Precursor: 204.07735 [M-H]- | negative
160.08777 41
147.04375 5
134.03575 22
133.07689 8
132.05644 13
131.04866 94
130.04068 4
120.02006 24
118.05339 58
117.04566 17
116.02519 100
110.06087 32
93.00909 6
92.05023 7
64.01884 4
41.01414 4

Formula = C10H11N3O2
Fragments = 160.08777 C9H10N3-; 134.03575 C6H4N3O-; 131.04866 C7H5N3-; 117.04566 C7H5N2-; 116.02519 C6H2N3-
Groups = carboxylic acid; pyridine; pyrazole
Smiles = CCn1ncc2c(C(=O)O)cc(C)nc21
Name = 1-ethyl-6-methyl-1H-pyrazolo[3,4-b]pyridine-4-carboxylic acid
Instrument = Orbitrap ID-X
Collision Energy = NCE 60
